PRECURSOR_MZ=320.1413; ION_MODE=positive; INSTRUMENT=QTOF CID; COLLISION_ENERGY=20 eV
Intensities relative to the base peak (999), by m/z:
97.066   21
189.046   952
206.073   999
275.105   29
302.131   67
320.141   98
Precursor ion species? [M+H]+. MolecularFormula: C16H18FN3O3. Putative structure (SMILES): O=C(NC1(CO)CCOCC1)c1ccn(-c2cccc(F)c2)n1.
